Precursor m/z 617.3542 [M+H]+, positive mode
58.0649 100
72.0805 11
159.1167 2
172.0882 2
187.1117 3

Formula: C32H48N4O8
Precursor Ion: C32H49N4O8+
Diagnostic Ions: 58.0649 = dimethyliminium
Class: Macrolactams
Np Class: Polyketides > Macrolides
Name: alvespimycin
Smiles: COC1C=CC=C(C)C(=O)NC2=CC(=O)C(NCCN(C)C)=C(CC(C)CC(OC)C(O)C(C)C=C(C)C1OC(N)=O)C2=O
Reported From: Trichosanthes kirilowii, Cullen corylifolium
Instrument: Orbitrap ID-X
Collision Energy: merged NCE 20/30/60
